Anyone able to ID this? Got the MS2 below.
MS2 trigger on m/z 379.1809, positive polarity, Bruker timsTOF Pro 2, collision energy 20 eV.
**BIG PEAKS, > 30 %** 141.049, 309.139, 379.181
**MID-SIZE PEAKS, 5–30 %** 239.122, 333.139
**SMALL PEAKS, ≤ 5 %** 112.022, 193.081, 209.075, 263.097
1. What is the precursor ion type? [M+H]+
2. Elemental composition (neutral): C18H26N4O3S
3. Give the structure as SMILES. CCOC1(c2nc(C3CCCO3)no2)CCN(Cc2csc(C)n2)CC1
